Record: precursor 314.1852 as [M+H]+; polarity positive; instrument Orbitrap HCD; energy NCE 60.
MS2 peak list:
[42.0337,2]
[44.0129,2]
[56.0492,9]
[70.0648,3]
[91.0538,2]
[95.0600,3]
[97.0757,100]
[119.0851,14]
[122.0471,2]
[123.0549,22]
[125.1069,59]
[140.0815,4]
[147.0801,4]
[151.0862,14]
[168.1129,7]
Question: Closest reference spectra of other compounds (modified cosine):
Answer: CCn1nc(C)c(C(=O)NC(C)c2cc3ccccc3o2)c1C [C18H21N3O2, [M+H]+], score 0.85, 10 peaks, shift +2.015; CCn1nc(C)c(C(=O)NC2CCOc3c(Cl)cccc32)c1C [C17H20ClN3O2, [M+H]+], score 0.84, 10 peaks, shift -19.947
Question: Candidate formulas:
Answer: C13H23F4N3O (+0.6 ppm), C8H21F2N9O2 (-2.2 ppm), C18H23N3O2 (-3.5 ppm), C10H25ClFN7O (-4.4 ppm); 13 CHNOPSFCl formulas within 5 ppm
Question: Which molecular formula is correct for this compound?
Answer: C18H23N3O2
Question: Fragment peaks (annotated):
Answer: 125.1069 C7H13N2+; 123.0549 C6H7N2O+; 97.0757 C5H9N2+
Question: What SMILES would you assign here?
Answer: CCn1nc(C)c(C(=O)NC2COc3c2ccc(C)c3C)c1C
